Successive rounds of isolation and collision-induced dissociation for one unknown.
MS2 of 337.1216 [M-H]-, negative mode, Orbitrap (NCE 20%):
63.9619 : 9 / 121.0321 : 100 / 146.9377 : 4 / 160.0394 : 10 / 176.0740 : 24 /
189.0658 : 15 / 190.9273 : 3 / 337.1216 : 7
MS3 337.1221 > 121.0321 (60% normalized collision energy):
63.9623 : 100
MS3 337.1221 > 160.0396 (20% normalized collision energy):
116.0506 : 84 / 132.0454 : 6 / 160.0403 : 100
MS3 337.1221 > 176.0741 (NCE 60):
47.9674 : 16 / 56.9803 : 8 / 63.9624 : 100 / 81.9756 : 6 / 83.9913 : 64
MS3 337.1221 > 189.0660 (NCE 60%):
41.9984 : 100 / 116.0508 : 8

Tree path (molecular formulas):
C16H21N2O4S- -(C12H12N2O2)-> C4H9O2S-
C16H21N2O4S- -(C7H15NO2S)-> C9H6NO2-
C16H21N2O4S- -(C9H7NO2)-> C7H14NO2S-
C16H21N2O4S- -(C6H12O2S)-> C10H9N2O2-
FORMULA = C16H22N2O4S
SMILES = CC(C)CS(=O)(=O)C1CN(C(=O)CNC(=O)c2ccccc2)C1
